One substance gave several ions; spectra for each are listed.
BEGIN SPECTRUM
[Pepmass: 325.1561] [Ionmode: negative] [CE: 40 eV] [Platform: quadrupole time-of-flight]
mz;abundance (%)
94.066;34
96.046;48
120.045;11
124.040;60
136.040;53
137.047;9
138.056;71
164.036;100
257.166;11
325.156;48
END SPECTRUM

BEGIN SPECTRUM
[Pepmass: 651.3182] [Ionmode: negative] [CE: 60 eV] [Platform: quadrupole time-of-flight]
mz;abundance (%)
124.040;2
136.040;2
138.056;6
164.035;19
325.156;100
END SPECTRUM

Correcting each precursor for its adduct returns 326.1634 from 325.1561 as [M-H]-, 326.1627 from 651.3182 as [2M-H]-.
- MolecularFormula: C19H22N2O3
- Annotated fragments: from the [M-H]- precursor, 164.036 C8H6NO3-; 138.056 C7H8NO2-; 136.040 C7H6NO2-; 124.040 C6H6NO2-; 96.046 C5H6NO-
- SMILES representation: Cc1cc(O)cc(=O)n1CC(=O)NC1(C)CCCc2ccccc21
